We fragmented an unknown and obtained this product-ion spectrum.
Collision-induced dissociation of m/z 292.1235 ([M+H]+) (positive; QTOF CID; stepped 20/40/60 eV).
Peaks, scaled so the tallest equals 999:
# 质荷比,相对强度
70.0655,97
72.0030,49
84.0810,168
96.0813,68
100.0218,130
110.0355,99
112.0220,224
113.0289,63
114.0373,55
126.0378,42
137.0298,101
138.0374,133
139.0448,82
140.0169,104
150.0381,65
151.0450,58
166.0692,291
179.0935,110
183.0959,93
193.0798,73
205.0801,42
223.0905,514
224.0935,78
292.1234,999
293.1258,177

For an [M+H]+ ion, the uncharged species has mass 292.1235 - 1.0073 = 291.1162 Da.
With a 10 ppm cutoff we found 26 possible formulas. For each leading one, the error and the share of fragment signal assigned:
C10H18FN5O2S -1.0 ppm, 91%
C11H22N3O2PS -2.8 ppm, 90%
C13H17N5OS +2.9 ppm, 91%
C8H17F4N5S +7.4 ppm, 65%
C10H21N5OS2 -8.7 ppm, 64%
Candidate C13H17N5OS preferred (+2.9 ppm, RDBE 8); candidates such as C10H18FN5O2S achieve the same coverage only with more heteroatom kinds.
Fragment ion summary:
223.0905 C11H15N2OS+, loss of C2H3N3
166.0692 C9H12NS+, loss of C4H6N4O
138.0374 C7H8NS+, loss of C6H10N4O
112.0220 C5H6NS+, loss of C8H12N4O
84.0810 C5H10N+, loss of C8H8N4OS; tetrahydropyridinium (piperidine type)
Substructure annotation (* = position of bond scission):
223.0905 *CC(=O)N1CCCCC1c1nc(C)cs1
166.0692 *CCCCC(*)c1nc(C)cs1
138.0374 *CCC(*)c1nc(C)cs1
112.0220 *C(*)c1nc(C)cs1
The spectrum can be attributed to 1-[2-(4-methyl-1,3-thiazol-2-yl)piperidin-1-yl]-2-(1H-1,2,4-triazol-1-yl)ethan-1-one, C13H17N5OS, Cc1csc(C2CCCCN2C(=O)Cn2cncn2)n1.
